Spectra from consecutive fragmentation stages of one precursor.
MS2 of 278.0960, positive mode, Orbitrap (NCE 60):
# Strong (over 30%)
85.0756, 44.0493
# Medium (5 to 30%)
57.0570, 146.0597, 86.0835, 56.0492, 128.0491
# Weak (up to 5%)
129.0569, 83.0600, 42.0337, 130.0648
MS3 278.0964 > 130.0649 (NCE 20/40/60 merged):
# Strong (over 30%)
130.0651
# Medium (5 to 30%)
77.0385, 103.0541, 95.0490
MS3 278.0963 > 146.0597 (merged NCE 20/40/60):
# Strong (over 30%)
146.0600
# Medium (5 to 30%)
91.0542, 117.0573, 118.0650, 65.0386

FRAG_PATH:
C13H16N3O2S+ -(C4H8N2O2S)-> C9H8N+
1. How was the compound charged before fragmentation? [M+H]+
2. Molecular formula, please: C13H15N3O2S
3. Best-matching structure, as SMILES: O=S(=O)(c1cccc2ncccc12)N1CCNCC1
